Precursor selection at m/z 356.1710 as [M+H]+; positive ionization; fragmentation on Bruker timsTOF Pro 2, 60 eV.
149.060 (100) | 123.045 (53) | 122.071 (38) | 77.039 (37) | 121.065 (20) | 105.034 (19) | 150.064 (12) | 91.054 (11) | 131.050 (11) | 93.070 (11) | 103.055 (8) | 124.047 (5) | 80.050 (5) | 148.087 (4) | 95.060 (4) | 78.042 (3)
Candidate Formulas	C10H22F5N5O3 (-1.6 ppm), C18H21N5O3 (-2.0 ppm), C12H27FN5O2PS (+8.5 ppm); 48 CHNOPSFCl formulas within 10 ppm
Formula	C18H21N5O3
Diagnostic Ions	91.054 = benzyl/tropylium; 77.039 = phenyl
Groups	urea, benzene ring, piperazine, pyrimidine
Smiles	O=C(NCc1ccc2c(c1)OCCO2)N1CCN(c2ncccn2)CC1
